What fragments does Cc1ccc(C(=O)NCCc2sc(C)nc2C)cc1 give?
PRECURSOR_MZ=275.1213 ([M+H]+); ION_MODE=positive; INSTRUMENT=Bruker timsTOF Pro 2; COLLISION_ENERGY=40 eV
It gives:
{"mz": [140.053, 119.050, 91.054, 99.026, 127.045, 65.038, 142.050, 126.037, 97.011], "intensity": [100, 54, 32, 24, 17, 7, 6, 5, 2]}
CCS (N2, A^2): 164.2
